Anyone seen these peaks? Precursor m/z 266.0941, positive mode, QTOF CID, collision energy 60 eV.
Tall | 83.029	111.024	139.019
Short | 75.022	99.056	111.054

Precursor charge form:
[M+H]+
Which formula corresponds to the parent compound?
C12H12FN3O3
Suggested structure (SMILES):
Cc1noc(CCNC(=O)c2cc(F)ccc2O)n1
